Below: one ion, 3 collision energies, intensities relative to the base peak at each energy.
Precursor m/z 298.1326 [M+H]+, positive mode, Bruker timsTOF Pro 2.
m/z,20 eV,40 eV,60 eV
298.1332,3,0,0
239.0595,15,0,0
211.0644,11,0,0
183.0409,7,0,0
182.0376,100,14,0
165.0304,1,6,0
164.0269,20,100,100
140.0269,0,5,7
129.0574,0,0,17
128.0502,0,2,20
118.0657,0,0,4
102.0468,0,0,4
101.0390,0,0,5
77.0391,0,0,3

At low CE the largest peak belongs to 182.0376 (C9H9ClNO+); by high CE, 164.0269 (C9H7ClN+) is largest.
FRAGMENTS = 239.0595 C11H12ClN2O2+; 211.0644 C10H12ClN2O+; 182.0376 C9H9ClNO+; 164.0269 C9H7ClN+; 129.0574 C9H7N+; 128.0502 C9H6N+
FORMULA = C14H20ClN3O2
SMILES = CCNc1ccc(Cl)cc1C(=O)NCC(=O)N(C)CC
